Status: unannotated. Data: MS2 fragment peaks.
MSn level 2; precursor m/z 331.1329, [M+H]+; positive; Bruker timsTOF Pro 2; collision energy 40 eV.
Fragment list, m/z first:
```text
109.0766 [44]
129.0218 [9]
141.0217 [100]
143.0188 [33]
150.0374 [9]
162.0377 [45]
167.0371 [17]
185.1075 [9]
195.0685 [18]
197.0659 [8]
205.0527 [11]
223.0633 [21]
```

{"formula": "C17H19ClN4O", "smiles": "Cc1ccnc(NC(=O)C2CCN(c3ncccc3Cl)CC2)c1"}
